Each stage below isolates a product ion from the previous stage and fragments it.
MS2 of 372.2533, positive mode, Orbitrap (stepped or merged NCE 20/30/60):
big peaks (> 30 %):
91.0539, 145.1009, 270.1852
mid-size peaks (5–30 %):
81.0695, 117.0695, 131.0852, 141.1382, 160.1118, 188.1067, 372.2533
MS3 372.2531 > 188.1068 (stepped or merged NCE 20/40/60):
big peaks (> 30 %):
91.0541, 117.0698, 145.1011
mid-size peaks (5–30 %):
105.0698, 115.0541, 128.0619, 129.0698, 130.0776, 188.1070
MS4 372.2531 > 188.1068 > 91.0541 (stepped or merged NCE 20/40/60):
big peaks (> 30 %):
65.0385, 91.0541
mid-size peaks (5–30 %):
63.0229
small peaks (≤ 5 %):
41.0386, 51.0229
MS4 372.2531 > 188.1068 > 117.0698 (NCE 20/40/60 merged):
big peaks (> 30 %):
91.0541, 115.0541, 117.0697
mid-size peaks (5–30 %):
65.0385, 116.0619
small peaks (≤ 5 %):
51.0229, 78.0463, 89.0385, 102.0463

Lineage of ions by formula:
C23H34NO3+ -(C11H20O2)-> C12H14NO+ -(C5H7NO)-> C7H7+
C23H34NO3+ -(C11H20O2)-> C12H14NO+ -(C3H5NO)-> C9H9+
adduct	[M+H]+
formula	C23H33NO3
smiles	O=C(C1CCC(OCC2CCCO2)CC1)N1CCC(c2ccccc2)CC1
